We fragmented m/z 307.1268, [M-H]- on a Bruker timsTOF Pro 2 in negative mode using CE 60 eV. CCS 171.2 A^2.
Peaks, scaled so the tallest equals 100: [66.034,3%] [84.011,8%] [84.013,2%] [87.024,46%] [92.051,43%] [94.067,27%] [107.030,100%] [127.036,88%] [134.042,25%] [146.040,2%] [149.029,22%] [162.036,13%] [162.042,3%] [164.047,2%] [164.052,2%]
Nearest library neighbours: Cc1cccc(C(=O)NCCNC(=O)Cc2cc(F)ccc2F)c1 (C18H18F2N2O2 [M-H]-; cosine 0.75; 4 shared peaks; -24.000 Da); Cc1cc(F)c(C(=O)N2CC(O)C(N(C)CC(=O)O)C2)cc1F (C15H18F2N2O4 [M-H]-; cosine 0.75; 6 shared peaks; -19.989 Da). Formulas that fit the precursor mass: C16H18F2N2O2 (+1.4 ppm), C16H21FN2OS (-5.8 ppm), C11H21FN4O3S (+7.3 ppm); 31 CHNOPSFCl formulas within 10 ppm. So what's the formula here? C16H18F2N2O2. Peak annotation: 127.036 C7H5F2-; 107.030 C7H4F-; 94.067 C6H8N-; 92.051 C6H6N-; 87.024 C7H3-; 84.011 C3H2NO2-. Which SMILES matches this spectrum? N#CC1(C(=O)NCC(O)Cc2ccc(F)cc2F)CCCC1.
